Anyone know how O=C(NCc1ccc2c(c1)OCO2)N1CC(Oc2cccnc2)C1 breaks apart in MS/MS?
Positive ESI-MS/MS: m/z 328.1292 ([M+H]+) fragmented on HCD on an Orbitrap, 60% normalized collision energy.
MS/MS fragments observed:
mz_values: [135.0437,96.0440,56.0492,126.0546,79.0539,95.0487,134.0597,108.0440]
intensity_values: [100,18,7,6,6,4,4,3]
ion: ["C8H7O2+","C5H6NO+","C3H6N+",null,"C6H7+","C6H7O+","C8H8NO+","C6H6NO+"]
